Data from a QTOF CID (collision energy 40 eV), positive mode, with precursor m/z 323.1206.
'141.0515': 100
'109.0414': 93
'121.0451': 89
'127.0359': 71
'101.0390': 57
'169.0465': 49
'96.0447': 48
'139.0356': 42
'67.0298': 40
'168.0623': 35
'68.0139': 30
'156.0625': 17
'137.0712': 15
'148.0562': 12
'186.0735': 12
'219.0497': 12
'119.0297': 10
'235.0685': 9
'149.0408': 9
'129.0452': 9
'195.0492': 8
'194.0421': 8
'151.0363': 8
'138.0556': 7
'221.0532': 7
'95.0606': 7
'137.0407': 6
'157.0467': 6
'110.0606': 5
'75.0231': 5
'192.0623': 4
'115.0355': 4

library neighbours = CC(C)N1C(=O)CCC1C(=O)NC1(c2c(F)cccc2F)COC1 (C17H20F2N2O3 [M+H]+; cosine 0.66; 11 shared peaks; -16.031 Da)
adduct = [M+H]+
formula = C16H16F2N2O3
smiles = c1ccc(F)c(C2(NC(=O)c3c(CC)noc3C)COC2)c1F
